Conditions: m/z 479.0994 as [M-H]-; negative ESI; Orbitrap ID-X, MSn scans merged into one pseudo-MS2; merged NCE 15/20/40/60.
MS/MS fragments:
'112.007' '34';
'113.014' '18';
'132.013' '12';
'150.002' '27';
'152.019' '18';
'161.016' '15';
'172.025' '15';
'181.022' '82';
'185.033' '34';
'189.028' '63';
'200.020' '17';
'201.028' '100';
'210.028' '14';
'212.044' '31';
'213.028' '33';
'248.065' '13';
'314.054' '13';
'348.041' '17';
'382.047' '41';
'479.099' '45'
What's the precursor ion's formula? C21H18F3N4O4S-. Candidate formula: C21H19F3N4O4S. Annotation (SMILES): Cc1cc(CSc2ccccc2C(=O)NCCNc2ccc(C(F)(F)F)cc2[N+](=O)[O-])on1.
